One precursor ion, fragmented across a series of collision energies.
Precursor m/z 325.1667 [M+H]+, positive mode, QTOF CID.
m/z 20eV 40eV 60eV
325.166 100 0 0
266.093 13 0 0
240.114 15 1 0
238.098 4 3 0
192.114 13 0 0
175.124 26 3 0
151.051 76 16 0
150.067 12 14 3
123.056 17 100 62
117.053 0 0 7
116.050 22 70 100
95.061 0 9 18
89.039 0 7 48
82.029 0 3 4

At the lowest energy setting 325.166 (C18H21N4O2+) is the base peak; at the highest, 116.050 (C8H6N+) is.
Q: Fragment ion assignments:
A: 266.093 C15H12N3O2+, 240.114 C14H14N3O+, 192.114 C10H14N3O+, 175.124 C11H15N2+, 151.051 C7H7N2O2+, 150.067 C7H8N3O+, 123.056 C6H7N2O+, 116.050 C8H6N+
Q: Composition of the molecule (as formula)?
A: C18H20N4O2
Q: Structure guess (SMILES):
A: CCCN(Cc1ccc(C#N)cc1)C(=O)c1nc(C)c(C)[nH]c1=O
